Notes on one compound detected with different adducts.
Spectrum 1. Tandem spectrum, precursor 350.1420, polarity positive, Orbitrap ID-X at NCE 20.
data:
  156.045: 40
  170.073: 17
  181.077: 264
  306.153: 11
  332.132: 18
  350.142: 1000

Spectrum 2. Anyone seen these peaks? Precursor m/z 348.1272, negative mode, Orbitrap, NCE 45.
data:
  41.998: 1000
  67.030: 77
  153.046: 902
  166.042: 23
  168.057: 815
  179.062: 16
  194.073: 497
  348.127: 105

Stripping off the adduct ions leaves 349.1347 from 350.1420 as [M+H]+, 349.1345 from 348.1272 as [M-H]-.
1. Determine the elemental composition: C16H17F2N5O2
2. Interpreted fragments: from the [M+H]+ precursor, 181.077 C9H10FN2O+
3. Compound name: 5-fluoro-2-[4-(5-fluoro-4-methylpyridine-2-carbonyl)piperazin-1-yl]-6-methyl-3,4-dihydropyrimidin-4-one
4. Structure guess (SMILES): Cc1cc(C(=O)N2CCN(c3nc(C)c(F)c(=O)[nH]3)CC2)ncc1F
